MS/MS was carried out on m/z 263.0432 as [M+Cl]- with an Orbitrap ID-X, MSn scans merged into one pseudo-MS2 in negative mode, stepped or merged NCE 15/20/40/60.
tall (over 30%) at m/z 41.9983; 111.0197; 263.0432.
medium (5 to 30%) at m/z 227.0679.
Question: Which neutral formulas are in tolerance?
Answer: C12H17ClS (-0.7 ppm), C10H13FN2OS (+2.4 ppm), C9H12N2O5 (-3.6 ppm), C5H8F4N6 (-3.8 ppm), C9H15ClF2O2 (+4.1 ppm); 8 CHNOPSFCl formulas within 5 ppm
Question: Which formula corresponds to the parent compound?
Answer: C9H12N2O5
Question: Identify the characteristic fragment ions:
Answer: 41.9983 = cyanate
Question: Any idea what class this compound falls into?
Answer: Pyrimidine 2-deoxyribonucleosides
Question: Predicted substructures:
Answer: alcohol, pyrimidine
Question: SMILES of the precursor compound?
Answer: O=c1ccn(C2CC(O)C(CO)O2)c(=O)[nH]1
Question: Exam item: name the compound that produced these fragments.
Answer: 2'-DEOXYURIDINE
